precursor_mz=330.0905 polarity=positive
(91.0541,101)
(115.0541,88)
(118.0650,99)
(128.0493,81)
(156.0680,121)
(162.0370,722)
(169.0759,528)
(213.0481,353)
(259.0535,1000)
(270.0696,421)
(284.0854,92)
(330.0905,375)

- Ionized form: [M+H]+
- Which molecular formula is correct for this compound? C16H15N3O3S
- Main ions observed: 284.0854 C15H14N3OS+; 270.0696 C14H12N3OS+; 213.0481 C12H9N2S+; 128.0493 C9H6N+; 118.0650 C8H8N+; 115.0541 C9H7+
- What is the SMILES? c1ccc2c(c1)cc(-c1nc(C(=O)NCC(=O)OC)cs1)n2C
- Instrument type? Orbitrap ID-X, MSn scans merged into one pseudo-MS2
- Which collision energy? stepped or merged NCE 20/30/40/60
